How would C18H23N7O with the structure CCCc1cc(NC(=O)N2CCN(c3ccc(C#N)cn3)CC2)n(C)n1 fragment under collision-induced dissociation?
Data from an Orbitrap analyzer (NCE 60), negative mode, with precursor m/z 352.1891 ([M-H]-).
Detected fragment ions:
50.0032 (28, C3N-), 91.0298 (138, C5H3N2-), 103.0300 (36, C6H3N2-), 105.0455 (32, C6H5N2-), 117.0456 (22, C7H5N2-), 118.0409 (999, C6H4N3-), 123.0801 (44, C6H9N3-), 131.0487 (55, C7H5N3-), 132.0566 (87, C7H6N3-), 138.1037 (38, C7H12N3-), 144.0566 (28, C8H6N3-), 158.0725 (29, C9H8N3-), 187.0990 (180, C10H11N4-)
